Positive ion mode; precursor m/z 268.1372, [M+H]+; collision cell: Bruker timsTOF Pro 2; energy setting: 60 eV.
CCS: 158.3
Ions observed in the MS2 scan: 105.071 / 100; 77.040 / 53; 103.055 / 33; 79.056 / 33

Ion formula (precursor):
C14H22NO2S+
Neutral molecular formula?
C14H21NO2S
Give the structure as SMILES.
CCN(Cc1ccccc1C)C1CCS(=O)(=O)C1
